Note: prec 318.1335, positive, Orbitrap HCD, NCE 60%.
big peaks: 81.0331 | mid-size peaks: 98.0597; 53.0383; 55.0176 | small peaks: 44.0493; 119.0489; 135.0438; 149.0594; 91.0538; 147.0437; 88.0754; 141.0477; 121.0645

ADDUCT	[M+H]+
FRAGMENTS	98.0597 C5H8NO+; 81.0331 C5H5O+; 53.0383 C4H5+
FORMULA	C17H19NO5
SMILES	COCCN(Cc1ccoc1)C(=O)C1COc2ccccc2O1
